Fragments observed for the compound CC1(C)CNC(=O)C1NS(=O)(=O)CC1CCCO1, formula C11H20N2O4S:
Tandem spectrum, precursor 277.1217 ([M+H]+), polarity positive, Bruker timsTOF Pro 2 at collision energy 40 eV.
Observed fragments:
65.0396 41 C5H5+
67.0552 262 C5H7+
70.0671 21 C4H8N+
71.0501 175 C4H7O+
71.0737 41 C4H9N+
72.0818 999 C4H10N+
84.0816 50 C5H10N+
85.0405 56 C3H5N2O+
85.0656 362 C5H9O+
101.1081 123 C5H13N2+
111.0918 80 C6H11N2+
119.0165 27 C4H7O2S+
127.0874 151 C6H11N2O+
129.1031 258 C6H13N2O+
149.0277 66 C5H9O3S+
156.1390 59
175.0524 37
220.1013 25 C9H18NO3S+
